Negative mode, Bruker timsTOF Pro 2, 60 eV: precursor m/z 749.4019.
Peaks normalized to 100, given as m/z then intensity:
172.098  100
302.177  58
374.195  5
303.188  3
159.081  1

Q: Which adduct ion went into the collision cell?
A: [2M-H]-
Q: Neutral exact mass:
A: 375.2046
Q: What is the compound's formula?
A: C21H29NO5
Q: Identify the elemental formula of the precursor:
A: C42H57N2O10-
Q: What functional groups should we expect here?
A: carboxylic acid, amide, methoxy, benzene ring
Q: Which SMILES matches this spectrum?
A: COc1ccc2c(c1)CCCC2CC(=O)N(CCC(=O)O)C1CCOCC1
